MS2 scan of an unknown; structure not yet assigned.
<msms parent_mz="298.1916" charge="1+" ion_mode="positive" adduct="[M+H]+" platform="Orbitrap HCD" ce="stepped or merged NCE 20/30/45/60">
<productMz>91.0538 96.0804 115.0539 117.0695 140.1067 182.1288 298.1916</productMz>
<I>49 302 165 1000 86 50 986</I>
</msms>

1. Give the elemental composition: C18H23N3O
2. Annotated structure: c1ccc2c(c1)CCC2c1noc(CCC2CCCNC2)n1
